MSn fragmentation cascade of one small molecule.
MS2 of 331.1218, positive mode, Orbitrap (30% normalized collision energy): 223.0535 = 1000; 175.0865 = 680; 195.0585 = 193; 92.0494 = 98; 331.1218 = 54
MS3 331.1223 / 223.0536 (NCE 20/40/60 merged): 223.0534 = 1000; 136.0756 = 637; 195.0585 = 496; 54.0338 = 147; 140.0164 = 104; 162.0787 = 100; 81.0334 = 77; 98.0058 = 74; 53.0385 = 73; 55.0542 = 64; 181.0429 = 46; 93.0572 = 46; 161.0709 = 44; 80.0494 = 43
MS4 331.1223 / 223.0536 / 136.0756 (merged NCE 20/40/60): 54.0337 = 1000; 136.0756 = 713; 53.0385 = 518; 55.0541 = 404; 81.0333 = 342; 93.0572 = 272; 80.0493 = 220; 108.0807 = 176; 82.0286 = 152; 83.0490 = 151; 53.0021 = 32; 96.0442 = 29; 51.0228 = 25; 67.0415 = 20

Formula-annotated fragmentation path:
C16H19N4O2S+, minus C6H8N2 gives C10H11N2O2S+
Adduct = [M+H]+
Formula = C16H18N4O2S
Smiles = CCc1cc(=O)n2c(n1)SCC2CC(=O)NCc1ccncc1
